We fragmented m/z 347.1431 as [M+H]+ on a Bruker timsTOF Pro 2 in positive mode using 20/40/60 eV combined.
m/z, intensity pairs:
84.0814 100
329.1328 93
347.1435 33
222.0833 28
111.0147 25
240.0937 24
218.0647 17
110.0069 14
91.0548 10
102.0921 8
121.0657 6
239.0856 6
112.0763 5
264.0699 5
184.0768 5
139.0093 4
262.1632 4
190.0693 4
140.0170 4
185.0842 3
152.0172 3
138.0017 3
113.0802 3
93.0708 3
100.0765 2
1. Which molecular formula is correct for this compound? C18H22N2O3S
2. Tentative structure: Cc1ccc(OCc2nc(CC(=O)N(C)C3(CO)CC3)cs2)cc1
